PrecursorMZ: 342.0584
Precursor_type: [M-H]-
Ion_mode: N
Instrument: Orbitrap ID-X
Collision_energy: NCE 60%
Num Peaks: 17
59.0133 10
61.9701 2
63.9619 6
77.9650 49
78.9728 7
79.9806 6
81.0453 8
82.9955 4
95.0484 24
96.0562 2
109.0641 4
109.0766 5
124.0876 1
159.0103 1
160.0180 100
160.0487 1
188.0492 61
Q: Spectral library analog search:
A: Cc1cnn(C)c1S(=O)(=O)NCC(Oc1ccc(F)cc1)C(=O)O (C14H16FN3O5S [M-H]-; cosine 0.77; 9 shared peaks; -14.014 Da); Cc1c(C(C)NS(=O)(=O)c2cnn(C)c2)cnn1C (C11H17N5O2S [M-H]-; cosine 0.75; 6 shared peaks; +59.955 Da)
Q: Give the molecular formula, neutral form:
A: C13H17N3O4S2
Q: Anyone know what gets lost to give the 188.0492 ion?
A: C7H6O2S
Q: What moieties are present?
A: carboxylic acid, sulfonamide, thiophene, imidazole
Q: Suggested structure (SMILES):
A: O=C(O)CC(NS(=O)(=O)c1cn(CC)c(C)n1)c1ccsc1
